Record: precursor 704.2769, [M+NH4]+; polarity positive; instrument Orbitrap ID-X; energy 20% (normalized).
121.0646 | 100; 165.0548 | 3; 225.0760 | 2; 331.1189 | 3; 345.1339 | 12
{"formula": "C31H42O17", "class": "Terpene glycosides", "name": "Excelside b", "smiles": "CC=C1C(OC2OC(COC3OC(CO)C(O)C(O)C3O)C(O)C(O)C2O)OC=C(C(=O)OC)C1CC(=O)OCCc1ccc(O)cc1", "main_family": "Oleaceae"}
